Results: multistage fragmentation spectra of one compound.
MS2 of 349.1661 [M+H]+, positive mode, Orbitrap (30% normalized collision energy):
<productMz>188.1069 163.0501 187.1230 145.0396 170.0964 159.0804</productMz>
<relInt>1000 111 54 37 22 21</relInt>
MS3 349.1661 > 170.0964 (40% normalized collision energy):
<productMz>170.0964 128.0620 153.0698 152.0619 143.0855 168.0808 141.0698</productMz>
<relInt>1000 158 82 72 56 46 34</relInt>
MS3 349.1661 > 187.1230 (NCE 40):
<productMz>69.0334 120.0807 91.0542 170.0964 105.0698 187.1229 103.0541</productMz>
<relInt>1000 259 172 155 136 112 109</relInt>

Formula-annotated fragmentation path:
C20H21N4O2+ -(C8H9N3O2)-> C12H12N+
C20H21N4O2+ -(C8H6N2O2)-> C12H15N2+
Write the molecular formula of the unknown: C20H20N4O2
What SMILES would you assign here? O=C(NC(CN1CCCC1=O)c1ccccc1)c1cccc2cn[nH]c12
